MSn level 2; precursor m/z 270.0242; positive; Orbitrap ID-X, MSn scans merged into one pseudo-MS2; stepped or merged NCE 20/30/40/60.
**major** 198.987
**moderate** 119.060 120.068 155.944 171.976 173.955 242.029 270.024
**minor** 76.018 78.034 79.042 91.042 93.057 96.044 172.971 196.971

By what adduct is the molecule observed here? [M+H]+. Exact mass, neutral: 269.0164. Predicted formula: C10H12BrN3O. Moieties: lactam; pyridine; piperazine; aryl bromide. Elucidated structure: CC1C(=O)NCCN1c1ccc(Br)cn1.
